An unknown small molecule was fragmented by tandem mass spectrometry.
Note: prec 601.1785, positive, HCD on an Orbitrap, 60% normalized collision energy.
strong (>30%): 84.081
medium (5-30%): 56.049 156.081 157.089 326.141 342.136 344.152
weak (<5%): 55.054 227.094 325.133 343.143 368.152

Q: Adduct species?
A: [M+H]+
Q: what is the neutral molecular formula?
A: C31H29ClN6O3S
Q: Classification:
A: Diazines / Pyrimidines and pyrimidine derivatives
Q: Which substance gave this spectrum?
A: Kira8
Q: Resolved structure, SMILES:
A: Cc1ccc2c(NS(=O)(=O)c3ccccc3Cl)cccc2c1Oc1ncccc1-c1ccnc(NC2CCCNC2)n1
